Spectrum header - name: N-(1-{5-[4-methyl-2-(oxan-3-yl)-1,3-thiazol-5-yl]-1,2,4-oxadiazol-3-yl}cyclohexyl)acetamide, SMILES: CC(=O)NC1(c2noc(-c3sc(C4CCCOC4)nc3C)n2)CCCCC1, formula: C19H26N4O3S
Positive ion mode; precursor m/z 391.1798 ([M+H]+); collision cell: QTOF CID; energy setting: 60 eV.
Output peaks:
• 70.9949 10
• 79.0543 19
• 81.0700 31
• 98.0969 100
• 108.0813 12
• 124.0222 16
• 126.0012 18
• 138.0378 15
• 138.0921 9
• 150.0380 10
• 152.0167 39
• 152.0534 38
• 166.0333 10
• 178.0321 8
• 182.0637 35
• 210.0588 22
Ion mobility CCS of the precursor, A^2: 199.0
